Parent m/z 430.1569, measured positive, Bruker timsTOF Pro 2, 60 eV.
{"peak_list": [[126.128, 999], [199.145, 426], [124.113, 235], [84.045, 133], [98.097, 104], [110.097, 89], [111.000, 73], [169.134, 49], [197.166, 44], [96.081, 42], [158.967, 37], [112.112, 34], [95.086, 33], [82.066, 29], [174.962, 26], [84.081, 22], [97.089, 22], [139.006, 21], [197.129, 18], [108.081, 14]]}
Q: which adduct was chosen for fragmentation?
[M+H]+
Neutral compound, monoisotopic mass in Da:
429.1489
Which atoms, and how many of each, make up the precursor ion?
C19H29ClN3O4S+
Assigned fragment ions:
199.145 C10H19N2O2+; 126.128 C8H16N+; 124.113 C8H14N+
Any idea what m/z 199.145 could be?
C10H19N2O2+
Mass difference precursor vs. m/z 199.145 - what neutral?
C9H10ClNO2S
Formula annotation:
C19H28ClN3O4S
Unsaturation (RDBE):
7
List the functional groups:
amide, tertiary amine, sulfonamide, benzene ring, piperidine, morpholine, aryl chloride
Which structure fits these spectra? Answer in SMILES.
C1(C)(CNC(=O)C2CN(S(=O)(=O)c3ccccc3Cl)CCO2)CCN(C)CC1
